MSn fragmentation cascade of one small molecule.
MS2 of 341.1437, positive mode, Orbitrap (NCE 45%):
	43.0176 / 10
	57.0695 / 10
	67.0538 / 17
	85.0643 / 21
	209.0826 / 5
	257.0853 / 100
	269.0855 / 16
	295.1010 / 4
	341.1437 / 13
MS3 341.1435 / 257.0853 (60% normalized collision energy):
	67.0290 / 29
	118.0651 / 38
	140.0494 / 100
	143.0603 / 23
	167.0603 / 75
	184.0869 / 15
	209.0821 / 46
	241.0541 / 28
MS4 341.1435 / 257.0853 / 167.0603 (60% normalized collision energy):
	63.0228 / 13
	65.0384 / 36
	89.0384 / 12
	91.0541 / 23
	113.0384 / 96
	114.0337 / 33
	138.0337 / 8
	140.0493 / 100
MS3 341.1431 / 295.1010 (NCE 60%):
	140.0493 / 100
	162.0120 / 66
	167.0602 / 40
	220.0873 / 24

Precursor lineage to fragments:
C18H21N4OS+, minus C5H8O gives C13H13N4S+
C18H21N4OS+, minus C2H6O gives C16H15N4S+
- Adduct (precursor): [M+H]+
- Deduce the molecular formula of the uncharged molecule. C18H20N4OS
- Structure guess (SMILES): CSc1nc(NCC2CCCO2)c(C#N)c(-c2ccc(C)cc2)n1
